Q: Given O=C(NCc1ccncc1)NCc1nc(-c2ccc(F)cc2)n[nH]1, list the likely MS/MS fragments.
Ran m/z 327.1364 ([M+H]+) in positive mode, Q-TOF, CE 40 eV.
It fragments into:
80.050[40] 92.050[74][C6H6N+] 93.058[37] 107.061[51][C6H7N2+] 109.077[35][C6H9N2+] 121.045[24] 122.040[605] 135.056[253][C7H7N2O+] 148.056[26] 164.062[58][C8H7FN3+] 176.062[1000][C9H7FN3+] 193.088[52][C9H10FN4+] 194.076[36]
Ion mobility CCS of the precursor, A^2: 185.2
